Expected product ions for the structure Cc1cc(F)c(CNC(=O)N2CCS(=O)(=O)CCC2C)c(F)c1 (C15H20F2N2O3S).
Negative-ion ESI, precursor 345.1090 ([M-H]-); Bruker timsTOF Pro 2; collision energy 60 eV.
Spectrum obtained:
# +++ 30-100%
63.963
# ++ 5-30%
64.970 107.029
# + 0-5%
90.986 98.097
CCS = 176.6
